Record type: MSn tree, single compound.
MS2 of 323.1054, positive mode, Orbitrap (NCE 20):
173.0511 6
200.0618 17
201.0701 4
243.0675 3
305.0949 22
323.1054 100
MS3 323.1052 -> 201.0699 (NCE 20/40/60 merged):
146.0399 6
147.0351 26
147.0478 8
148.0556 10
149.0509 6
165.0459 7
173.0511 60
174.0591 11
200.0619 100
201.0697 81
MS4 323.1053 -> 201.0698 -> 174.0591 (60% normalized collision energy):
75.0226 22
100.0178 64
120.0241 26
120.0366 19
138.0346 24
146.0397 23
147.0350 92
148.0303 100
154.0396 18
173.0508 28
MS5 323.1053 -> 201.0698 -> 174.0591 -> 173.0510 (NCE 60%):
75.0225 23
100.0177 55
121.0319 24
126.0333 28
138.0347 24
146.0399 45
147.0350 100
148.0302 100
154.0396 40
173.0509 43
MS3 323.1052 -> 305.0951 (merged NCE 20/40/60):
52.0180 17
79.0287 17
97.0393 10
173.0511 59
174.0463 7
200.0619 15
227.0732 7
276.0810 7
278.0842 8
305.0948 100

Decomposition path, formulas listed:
C16H12FN6O+ -(H2O)-> C16H10FN6+
Which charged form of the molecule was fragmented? [M+H]+
Q: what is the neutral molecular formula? C16H11FN6O
Class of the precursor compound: Diazanaphthalenes / Benzodiazines
Molecular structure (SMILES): O=C(NNc1nc2cc(F)ccc2n2cccc12)c1cnccn1
